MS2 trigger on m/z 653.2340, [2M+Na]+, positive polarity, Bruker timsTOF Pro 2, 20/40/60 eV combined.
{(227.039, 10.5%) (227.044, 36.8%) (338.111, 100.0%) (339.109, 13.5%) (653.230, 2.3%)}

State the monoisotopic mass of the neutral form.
315.1219
Molecular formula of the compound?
C16H17N3O4
Fragmentation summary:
338.111 C16H17N3NaO4+, 227.044 C12H7N2O3+
Which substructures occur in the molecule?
carboxylic acid; amide; benzene ring; piperidine
What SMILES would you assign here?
O=C(O)C1CCCCN1C(=O)Cn1ncc2ccccc2c1=O
